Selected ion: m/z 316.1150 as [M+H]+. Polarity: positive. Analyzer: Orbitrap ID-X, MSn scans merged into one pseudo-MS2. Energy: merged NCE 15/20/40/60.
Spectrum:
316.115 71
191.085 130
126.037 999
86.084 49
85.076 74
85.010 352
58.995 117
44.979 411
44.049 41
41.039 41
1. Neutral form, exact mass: 315.1075
2. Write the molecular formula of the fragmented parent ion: C13H22N3O2S2+
3. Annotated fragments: 191.085 C7H15N2O2S+, 126.037 C6H8NS+, 86.084 C4H10N2+, 85.076 C4H9N2+, 58.995 C2H3S+, 44.979 CHS+, 44.049 C2H6N+, 41.039 C3H5+
4. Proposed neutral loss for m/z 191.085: C6H7NS
5. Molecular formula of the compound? C13H21N3O2S2
6. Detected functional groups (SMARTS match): tertiary amine, sulfonamide, piperazine, thiazole
7. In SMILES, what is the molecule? Cc1nc(C)c(CN2CCN(S(=O)(=O)C3CC3)CC2)s1
